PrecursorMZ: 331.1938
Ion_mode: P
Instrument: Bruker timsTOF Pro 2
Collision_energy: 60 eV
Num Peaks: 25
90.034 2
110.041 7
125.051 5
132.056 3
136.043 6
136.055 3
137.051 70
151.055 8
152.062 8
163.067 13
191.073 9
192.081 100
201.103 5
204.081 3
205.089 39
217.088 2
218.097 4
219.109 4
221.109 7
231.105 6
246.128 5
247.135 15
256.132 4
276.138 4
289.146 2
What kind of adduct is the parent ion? [M+H]+. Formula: C18H23FN4O. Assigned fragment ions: 247.135 C13H16FN4+, 205.089 C10H10FN4+, 191.073 C9H8FN4+. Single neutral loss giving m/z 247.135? C5H8O. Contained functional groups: amide, benzene ring, aryl fluoride. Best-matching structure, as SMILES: CCCCC(=O)Nc1cc(-c2nnc3n2CCCCC3)ccc1F.
